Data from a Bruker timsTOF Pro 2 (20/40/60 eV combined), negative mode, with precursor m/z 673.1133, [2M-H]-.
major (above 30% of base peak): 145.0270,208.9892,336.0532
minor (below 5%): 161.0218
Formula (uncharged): C13H14F3NO4S. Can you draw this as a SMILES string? CC1(C(=O)O)CCCN1S(=O)(=O)c1ccccc1C(F)(F)F.
